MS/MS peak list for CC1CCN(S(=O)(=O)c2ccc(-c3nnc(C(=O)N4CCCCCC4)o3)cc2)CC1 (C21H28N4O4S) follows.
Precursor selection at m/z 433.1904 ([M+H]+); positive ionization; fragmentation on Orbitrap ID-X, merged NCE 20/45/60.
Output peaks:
strong (>30%): 433.1913 [C21H29N4O4S+] 126.0911 [C7H12NO+] 55.0540 [C4H7+] 83.0852 [C6H11+]
medium (5-30%): 98.0961 [C6H12N+]
